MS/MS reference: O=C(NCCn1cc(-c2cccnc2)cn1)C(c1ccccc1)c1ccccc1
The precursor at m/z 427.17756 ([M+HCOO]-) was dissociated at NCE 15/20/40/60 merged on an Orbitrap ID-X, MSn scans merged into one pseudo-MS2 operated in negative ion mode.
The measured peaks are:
-----
44.99776;164
144.05673;31 C8H6N3-
165.07090;283 C13H9-
167.08637;999 C13H11-
381.17109;178 C24H21N4O-
-----
